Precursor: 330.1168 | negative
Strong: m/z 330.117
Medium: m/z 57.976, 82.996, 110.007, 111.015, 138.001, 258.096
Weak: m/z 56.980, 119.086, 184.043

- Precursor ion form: [M-H]-
- Neutral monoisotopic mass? 331.1242
- Which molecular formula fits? C18H21NO3S
- Which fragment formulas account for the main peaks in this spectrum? 258.096 C15H16NOS-, 138.001 C6H4NOS-, 111.015 C5H5NS-, 110.007 C5H4NS-
- Deduced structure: CCOC(=O)c1sc(NC(=O)Cc2ccc(C)c(C)c2)cc1C
- Which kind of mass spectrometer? Orbitrap ID-X, MSn scans merged into one pseudo-MS2
- Which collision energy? merged NCE 20/40/45/60
